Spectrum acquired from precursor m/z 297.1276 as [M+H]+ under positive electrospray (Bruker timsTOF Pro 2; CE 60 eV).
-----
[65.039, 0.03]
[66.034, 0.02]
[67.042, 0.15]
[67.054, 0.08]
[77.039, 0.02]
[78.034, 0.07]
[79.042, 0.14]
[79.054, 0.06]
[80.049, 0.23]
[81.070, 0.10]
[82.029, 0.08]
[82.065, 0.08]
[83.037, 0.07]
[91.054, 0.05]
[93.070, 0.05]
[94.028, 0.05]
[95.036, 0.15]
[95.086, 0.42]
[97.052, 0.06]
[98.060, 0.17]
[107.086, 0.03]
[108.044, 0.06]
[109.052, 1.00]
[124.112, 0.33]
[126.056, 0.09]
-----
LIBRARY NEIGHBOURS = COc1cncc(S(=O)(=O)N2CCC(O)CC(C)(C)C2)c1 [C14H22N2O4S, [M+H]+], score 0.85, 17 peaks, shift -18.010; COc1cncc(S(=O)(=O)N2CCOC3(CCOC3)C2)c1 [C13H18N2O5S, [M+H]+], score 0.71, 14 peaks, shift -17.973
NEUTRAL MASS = 296.1195
FORMULA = C14H20N2O3S
RDBE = 6
SMILES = COc1cncc(S(=O)(=O)N2CC3CCCCC3C2)c1
